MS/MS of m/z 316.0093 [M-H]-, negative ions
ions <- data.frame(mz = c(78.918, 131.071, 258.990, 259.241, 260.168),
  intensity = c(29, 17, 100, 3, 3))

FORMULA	C11H13BrFN3O2
FRAGMENTS	258.990 C9H9BrFN2O-; 131.071 C4H9N3O2-; 78.918 Br-
GROUPS	amide; imide; aniline nitrogen; urea; benzene ring; aryl fluoride; aryl bromide
NAME	1-{2-[(5-bromo-4-fluoro-2-methylphenyl)amino]acetyl}-3-methylurea
SMILES	C(=O)(CNc1cc(Br)c(F)cc1C)NC(=O)NC
INSTRUMENT	Bruker timsTOF Pro 2
COLLISION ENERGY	stepped 20/40/60 eV
CCS	172.7
